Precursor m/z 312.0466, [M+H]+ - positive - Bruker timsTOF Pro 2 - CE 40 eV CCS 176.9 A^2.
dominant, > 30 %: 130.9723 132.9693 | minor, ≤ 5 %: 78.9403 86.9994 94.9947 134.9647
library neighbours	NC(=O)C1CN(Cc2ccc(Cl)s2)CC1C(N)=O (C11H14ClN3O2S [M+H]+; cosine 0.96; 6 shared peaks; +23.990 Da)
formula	C14H14ClNO3S
fragments	130.9723 C5H4ClS+
smiles	O=C(NCCO)c1ccc(OCc2ccc(Cl)s2)cc1
